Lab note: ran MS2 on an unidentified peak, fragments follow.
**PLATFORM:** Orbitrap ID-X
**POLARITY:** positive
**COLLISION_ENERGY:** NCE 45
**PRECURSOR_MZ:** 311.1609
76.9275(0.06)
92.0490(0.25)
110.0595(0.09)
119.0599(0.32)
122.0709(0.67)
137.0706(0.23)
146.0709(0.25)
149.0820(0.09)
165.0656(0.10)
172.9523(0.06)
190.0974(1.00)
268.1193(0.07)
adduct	[M+H]+
formula	C16H18N6O
smiles	O=C(c1cc(C2CC2)ncn1)N1CCN(c2ncccn2)CC1
